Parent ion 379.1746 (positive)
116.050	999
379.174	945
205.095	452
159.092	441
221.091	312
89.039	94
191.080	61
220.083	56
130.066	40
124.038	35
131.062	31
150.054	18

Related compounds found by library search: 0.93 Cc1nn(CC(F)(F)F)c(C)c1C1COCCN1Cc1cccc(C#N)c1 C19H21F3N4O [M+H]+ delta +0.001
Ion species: [M+H]+
What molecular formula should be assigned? C19H21F3N4O
Write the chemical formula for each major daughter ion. 221.091 C9H12F3N2O+, 205.095 C9H12F3N2+, 191.080 C8H10F3N2+
Proposed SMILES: Cc1nn(CC(F)(F)F)c(C)c1C1COCCN1Cc1ccc(C#N)cc1
Which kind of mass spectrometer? Bruker timsTOF Pro 2
Energy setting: 20/40/60 eV combined
CCS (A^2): 188.1
